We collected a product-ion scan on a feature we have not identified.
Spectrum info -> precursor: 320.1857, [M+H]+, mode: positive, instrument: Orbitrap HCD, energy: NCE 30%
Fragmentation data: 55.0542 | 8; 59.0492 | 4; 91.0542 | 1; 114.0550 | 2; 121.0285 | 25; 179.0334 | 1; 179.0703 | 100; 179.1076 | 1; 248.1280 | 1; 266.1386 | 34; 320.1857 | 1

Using [M+H]+, the arithmetic 320.1857 - 1.0073 gives 319.1784 Da for M.
A 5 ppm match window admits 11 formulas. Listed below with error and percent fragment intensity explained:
C18H25NO4 +0.2 ppm, 99%
C16H27F2NOS +0.9 ppm, 84%
C11H25N7O2S -1.9 ppm, 9%
C13H26ClN5O2 +2.9 ppm, 28%
C15H26FNO5 -3.4 ppm, 9%
Assigning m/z 121.0285 as C7H5O2+ works for C18H25NO4; the same peak has no subformula in C16H27F2NOS.
C18H25NO4 is favoured by the fragmentation data (+0.2 ppm; RDBE 7).
Fragment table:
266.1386 C14H20NO4+, loss of C4H6
179.0703 C10H11O3+, loss of C8H15NO
121.0285 C7H5O2+, loss of C11H21NO2
59.0492 C3H7O+, loss of C15H19NO3
55.0542 C4H7+, loss of C14H19NO4
Fragment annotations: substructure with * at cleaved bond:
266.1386 *OC1CCN(C(=O)c2ccc(OCCOC)cc2)C1
179.0703 *C(=O)c1ccc(OCCOC)cc1
121.0285 *Oc1ccc(C(*)=O)cc1
59.0492 *CCOC
The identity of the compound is COCCOc1ccc(C(=O)N2CCC(OCC3CC3)C2)cc1, formula C18H25NO4.
